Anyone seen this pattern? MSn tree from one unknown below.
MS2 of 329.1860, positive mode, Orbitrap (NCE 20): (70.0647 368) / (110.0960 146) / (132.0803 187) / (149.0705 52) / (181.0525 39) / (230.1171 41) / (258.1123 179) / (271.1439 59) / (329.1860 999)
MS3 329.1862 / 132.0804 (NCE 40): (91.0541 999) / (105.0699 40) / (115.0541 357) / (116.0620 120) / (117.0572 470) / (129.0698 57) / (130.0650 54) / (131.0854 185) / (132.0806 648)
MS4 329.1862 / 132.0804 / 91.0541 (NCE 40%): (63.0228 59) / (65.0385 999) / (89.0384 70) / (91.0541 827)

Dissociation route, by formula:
C19H25N2O3+, minus C10H15NO3 gives C9H10N+, minus C2H3N gives C7H7+
Q: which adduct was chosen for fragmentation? [M+H]+. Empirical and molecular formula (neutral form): C19H24N2O3. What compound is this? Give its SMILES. CN(CC(O)CN1C(=O)CC2(CCc3ccccc32)C1=O)C1CC1.
